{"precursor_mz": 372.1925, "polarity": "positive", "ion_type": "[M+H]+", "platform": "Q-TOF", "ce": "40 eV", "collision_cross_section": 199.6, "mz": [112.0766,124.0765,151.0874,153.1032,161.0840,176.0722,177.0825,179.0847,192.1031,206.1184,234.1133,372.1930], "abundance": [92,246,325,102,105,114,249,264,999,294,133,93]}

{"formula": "C20H25N3O4", "smiles": "COc1cc2c(cc1OC)CN(C(=O)Cn1cnc(C(C)C)cc1=O)CC2", "name": "3-[2-(6,7-dimethoxy-1,2,3,4-tetrahydroisoquinolin-2-yl)-2-oxoethyl]-6-(propan-2-yl)-3,4-dihydropyrimidin-4-one"}
